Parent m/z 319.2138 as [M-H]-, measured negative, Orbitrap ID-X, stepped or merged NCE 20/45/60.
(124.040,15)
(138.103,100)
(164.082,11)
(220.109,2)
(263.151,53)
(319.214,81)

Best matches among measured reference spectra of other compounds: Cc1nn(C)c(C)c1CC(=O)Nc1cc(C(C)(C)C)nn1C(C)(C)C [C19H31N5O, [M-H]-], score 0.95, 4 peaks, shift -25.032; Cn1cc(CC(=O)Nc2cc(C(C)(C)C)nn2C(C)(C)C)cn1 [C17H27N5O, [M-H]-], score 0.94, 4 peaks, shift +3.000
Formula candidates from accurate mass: C17H28N4O2 (-0.5 ppm), C12H29ClN8 (+2.2 ppm), C10H28N10S (-2.6 ppm); 7 CHNOPSFCl formulas within 5 ppm
Candidate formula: C17H28N4O2
Label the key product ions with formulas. 263.151 C13H19N4O2-, 164.082 C8H10N3O-, 138.103 C7H12N3-, 124.040 C6H6NO2-
Functional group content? amide; lactam; pyrazole
Tentative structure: CN1CC(C(=O)Nc2cc(C(C)(C)C)nn2C(C)(C)C)CC1=O
